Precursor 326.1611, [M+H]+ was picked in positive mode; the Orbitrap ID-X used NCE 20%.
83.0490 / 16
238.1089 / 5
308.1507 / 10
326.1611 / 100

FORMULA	C17H19N5O2
FRAGMENTS	308.1507 C17H18N5O+, 238.1089 C13H12N5+, 83.0490 C5H7O+
SMILES	Cc1nc(NCC2(O)CCOC2)c2cnn(-c3ccccc3)c2n1
